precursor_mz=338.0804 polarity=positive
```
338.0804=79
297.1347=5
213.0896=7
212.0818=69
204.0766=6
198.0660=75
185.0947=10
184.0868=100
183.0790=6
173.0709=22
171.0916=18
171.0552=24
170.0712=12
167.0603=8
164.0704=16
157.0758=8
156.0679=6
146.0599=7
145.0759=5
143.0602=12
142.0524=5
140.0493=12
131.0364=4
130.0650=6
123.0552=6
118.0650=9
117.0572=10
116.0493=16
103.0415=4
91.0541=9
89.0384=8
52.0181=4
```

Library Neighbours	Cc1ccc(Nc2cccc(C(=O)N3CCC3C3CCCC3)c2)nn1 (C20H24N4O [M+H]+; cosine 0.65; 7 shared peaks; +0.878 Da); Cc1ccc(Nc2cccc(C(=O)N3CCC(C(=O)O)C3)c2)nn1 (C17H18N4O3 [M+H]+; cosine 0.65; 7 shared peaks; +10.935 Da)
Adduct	[M+H]+
Neutral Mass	337.0732
Formula	C14H15N3O5S
Precursor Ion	C14H16N3O5S+
Smiles	CC(C(=O)Nc1cccc(-n2ccc(C(=O)O)n2)c1)S(C)(=O)=O
Name	1-[3-(2-methanesulfonylpropanamido)phenyl]-1H-pyrazole-3-carboxylic acid
Instrument	Orbitrap ID-X, MSn scans merged into one pseudo-MS2
Collision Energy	stepped or merged NCE 20/40/45/60
